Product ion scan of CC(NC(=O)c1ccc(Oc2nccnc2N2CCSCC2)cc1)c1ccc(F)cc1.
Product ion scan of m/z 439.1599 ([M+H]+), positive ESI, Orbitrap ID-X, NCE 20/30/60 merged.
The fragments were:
| mz | Abundance | assignment |
| :--- | :--- | :--- |
| 79.021 | 20 |  |
| 87.026 | 26 | C4H7S+ |
| 95.049 | 26 | C6H7O+ |
| 97.040 | 26 | C4H5N2O+ |
| 103.054 | 427 | C8H7+ |
| 123.060 | 999 | C8H8F+ |
| 152.028 | 37 | C6H6N3S+ |
| 153.036 | 90 |  |
| 200.082 | 42 | C11H10N3O+ |
| 243.088 | 91 | C12H11N4O2+ |
| 257.103 | 36 | C13H13N4O2+ |
| 289.075 | 131 | C13H13N4O2S+ |
| 300.080 | 56 | C15H14N3O2S+ |
| 317.107 | 576 | C15H17N4O2S+ |
| 439.160 | 112 | C23H24FN4O2S+ |
